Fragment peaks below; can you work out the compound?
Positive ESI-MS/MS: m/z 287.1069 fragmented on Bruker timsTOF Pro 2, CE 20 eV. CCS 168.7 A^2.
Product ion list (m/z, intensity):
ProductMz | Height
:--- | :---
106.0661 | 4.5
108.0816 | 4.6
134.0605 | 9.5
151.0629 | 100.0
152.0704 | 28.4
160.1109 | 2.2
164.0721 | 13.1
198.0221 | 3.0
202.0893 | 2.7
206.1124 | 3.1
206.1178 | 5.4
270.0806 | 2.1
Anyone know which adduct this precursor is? [M+NH4]+
What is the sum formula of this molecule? C12H15NO4S
Which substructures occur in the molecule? carboxylic acid, aniline nitrogen, sulfonamide, benzene ring
Report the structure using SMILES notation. c1(C(=O)O)cc(C)cc(NS(=O)(=O)CCC=C)c1
